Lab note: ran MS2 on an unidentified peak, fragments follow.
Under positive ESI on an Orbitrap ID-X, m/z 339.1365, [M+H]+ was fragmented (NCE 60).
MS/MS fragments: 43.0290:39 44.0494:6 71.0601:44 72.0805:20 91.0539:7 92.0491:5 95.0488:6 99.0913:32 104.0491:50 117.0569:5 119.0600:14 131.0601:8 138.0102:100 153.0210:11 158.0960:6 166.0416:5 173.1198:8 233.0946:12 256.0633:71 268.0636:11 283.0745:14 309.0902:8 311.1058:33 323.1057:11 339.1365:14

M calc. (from [M+H]+): 339.1365 - 1.0073 = 338.1292 Da
Of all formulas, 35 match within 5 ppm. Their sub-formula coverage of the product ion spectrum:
C17H15FN6O +0.3 ppm, 100%
C19H19ClN4 -1.8 ppm, 99%
C14H16F2N6O2 -3.1 ppm, 100%
Candidate C19H19ClN4 preferred (-1.8 ppm, RDBE 12); candidates such as C17H15FN6O achieve the same coverage only with more heteroatom kinds.
Formulas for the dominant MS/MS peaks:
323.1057 C18H16ClN4+, loss of CH4
311.1058 C17H16ClN4+, loss of ethylene (C2H4)
309.0902 C17H14ClN4+, loss of C2H6
283.0745 C15H12ClN4+, loss of C4H8
268.0636 C15H11ClN3+, loss of C4H9N
233.0946 C15H11N3+, loss of C4H9ClN
72.0805 C4H10N+, loss of C15H10ClN3
44.0494 C2H6N+, loss of C17H14ClN3
Best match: N-[3-(4-chlorophenyl)-6-phenyl-1,2,4-triazin-5-yl]-N,N-diethylamine (C19H19ClN4), SMILES CCN(CC)c1nc(-c2ccc(Cl)cc2)nnc1-c1ccccc1
